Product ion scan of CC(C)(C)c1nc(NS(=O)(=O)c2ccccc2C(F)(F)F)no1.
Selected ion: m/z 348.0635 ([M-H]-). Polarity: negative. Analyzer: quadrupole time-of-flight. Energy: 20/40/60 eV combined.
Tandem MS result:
145.0268  100
208.9891  60
248.9962  8
348.0642  75
